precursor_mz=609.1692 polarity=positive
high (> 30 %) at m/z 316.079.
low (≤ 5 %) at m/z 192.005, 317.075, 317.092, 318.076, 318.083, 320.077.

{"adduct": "[2M+Na]+", "formula": "C12H17F2NO3S", "instrument": "Bruker timsTOF Pro 2", "collision_energy": "40 eV", "ccs": "237.3"}
